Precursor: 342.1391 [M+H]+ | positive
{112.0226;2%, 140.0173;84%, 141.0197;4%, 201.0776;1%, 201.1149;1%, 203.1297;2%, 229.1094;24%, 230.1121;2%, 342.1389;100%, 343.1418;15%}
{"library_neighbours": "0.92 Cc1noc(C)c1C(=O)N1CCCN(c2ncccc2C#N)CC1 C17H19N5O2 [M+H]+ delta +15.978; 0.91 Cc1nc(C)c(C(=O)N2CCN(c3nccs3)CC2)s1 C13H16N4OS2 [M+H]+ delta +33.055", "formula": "C17H19N5OS", "fragments": "229.1094 C12H13N4O+; 140.0173 C6H6NOS+", "groups": "amide, nitrile, pyridine, thiazole", "smiles": "Cc1nc(C)c(C(=O)N2CCCN(c3ncccc3C#N)CC2)s1", "instrument": "Bruker timsTOF Pro 2", "collision_energy": "20 eV", "ccs": "176.0"}
